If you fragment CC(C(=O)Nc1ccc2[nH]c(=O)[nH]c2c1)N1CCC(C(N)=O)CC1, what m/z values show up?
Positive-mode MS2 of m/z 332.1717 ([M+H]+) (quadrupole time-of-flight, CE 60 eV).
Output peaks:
{"m_z": [81.070,82.066,109.089,110.097,112.076,120.081,138.092,155.119],
 "intensity": [13,9,10,82,27,14,100,67],
 "assignment": ["C6H9+","C5H8N+","C7H11N+","C7H12N+","C6H10NO+","C8H10N+","C8H12NO+","C8H15N2O+"]}
